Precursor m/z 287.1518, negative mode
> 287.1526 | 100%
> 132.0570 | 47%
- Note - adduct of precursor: [M-H]-
- Neutral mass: 288.1586
- What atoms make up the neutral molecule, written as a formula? C15H20N4O2
- Fragment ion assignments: 132.0570 C7H6N3-
- Predicted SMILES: Cc1nnc2ccc(C(=O)NC3CCOC(C)(C)C3)cn12
- Instrument: Orbitrap ID-X
- Which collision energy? NCE 20
